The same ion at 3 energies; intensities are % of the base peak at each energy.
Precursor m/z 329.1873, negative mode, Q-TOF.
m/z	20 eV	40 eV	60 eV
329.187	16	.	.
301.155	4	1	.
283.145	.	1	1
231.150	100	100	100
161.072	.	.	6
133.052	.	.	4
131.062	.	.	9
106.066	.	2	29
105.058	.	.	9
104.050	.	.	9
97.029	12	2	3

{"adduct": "[M-H]-", "fragments": "231.150 C14H19N2O-, 106.066 C7H8N-, 97.029 C5H5O2-", "formula": "C19H26N2O3", "smiles": "c1c(C(=O)N2CCC(C)CC2)ccc(NC(=O)C2(O)CCC2)c1C"}
